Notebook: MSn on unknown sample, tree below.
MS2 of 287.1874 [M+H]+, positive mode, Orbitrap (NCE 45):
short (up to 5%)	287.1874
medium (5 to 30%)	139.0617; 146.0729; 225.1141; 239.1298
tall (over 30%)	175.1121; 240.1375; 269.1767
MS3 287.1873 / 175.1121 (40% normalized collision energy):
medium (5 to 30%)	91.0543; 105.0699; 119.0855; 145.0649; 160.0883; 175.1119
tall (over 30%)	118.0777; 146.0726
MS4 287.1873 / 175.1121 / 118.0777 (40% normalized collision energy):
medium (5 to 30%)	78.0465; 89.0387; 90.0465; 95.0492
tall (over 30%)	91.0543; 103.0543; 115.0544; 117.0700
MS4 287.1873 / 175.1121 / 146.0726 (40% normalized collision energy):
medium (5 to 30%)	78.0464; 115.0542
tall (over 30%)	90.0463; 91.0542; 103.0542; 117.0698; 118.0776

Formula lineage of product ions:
C16H23N4O+, minus C4H8N4 gives C12H15O+, minus C3H5O gives C9H10+
C16H23N4O+, minus C4H8N4 gives C12H15O+, minus C2H5 gives C10H10O+
formula	C16H22N4O
smiles	CCC(C)(C)c1ccc(C(=O)Nc2nc(C)n(C)n2)cc1
name	N-(1,5-dimethyl-1H-1,2,4-triazol-3-yl)-4-(2-methylbutan-2-yl)benzamide
